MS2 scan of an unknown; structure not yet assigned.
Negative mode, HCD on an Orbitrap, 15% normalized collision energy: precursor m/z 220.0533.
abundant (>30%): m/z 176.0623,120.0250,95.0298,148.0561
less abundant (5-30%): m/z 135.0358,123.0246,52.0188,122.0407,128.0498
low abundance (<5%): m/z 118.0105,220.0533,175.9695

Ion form [M-H]-; neutral M computed as 220.0533 + 1.0073 = 221.0606.
My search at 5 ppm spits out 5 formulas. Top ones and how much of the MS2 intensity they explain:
C11H12NO2P +0.1 ppm, 39%
C12H12ClNO -0.7 ppm, 8%
C5H11F4N3S -1.8 ppm, 11%
C10H8FN3O2 +2.4 ppm, 97%
C7H9F2N3O3 -2.8 ppm, 29%
The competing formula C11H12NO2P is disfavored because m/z 95.0298, explained by C10H8FN3O2 as C6H4F-, is not a subformula ion of it.
We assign C10H8FN3O2, which fits the MS/MS peaks best (+2.4 ppm; RDBE = 8).
Main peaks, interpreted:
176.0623 C9H7FN3-, loss of carbon dioxide (CO2)
95.0298 C6H4F-, loss of C4H3N3O2
Assign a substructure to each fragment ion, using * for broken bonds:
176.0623 *c1cn(Cc2cccc(F)c2)nn1
95.0298 *c1cccc(F)c1
This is 1-(3-fluorobenzyl)-1H-1,2,3-triazole-4-carboxylic acid (C10H8FN3O2): O=C(O)c1cn(Cc2cccc(F)c2)nn1
Isomers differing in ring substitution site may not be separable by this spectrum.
